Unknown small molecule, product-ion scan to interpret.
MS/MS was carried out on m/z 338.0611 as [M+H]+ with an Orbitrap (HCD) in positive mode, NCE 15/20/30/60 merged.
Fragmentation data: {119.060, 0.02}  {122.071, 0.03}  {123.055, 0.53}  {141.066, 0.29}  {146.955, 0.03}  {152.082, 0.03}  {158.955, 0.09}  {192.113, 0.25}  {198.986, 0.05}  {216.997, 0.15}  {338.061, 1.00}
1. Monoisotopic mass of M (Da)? 337.0538
2. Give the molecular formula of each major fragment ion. 198.986 C7H8BrN2+, 192.113 C10H14N3O+, 158.955 C4H4BrN2+, 123.055 C6H7N2O+, 122.071 C6H8N3+
3. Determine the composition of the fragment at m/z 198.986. C7H8BrN2+
4. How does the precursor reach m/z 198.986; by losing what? C6H9N3O
5. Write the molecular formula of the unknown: C13H16BrN5O
6. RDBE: 8
7. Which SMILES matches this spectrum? Cc1cc(C(=O)N2CC(Cn3cc(Br)cn3)C2)nn1C
